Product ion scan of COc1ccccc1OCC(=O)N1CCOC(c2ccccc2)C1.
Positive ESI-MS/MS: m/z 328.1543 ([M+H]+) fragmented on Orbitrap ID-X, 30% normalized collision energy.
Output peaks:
[72.0442, 8.0%](C3H6NO+) [104.0619, 10.0%](C8H8+) [117.0697, 8.9%](C9H9+) [118.0775, 9.1%](C9H10+) [122.0361, 17.8%](C7H6O2+) [125.0595, 20.6%](C7H9O2+) [129.0697, 7.4%](C10H9+) [137.0596, 50.5%](C8H9O2+) [146.0963, 47.2%](C10H12N+) [162.0912, 15.6%](C10H12NO+) [164.1069, 43.2%](C10H14NO+) [176.1070, 100.0%](C11H14NO+) [204.1020, 6.7%](C12H14NO2+) [205.1097, 14.1%](C12H15NO2+) [209.0811, 9.1%](C11H13O4+) [328.1542, 29.5%](C19H22NO4+)
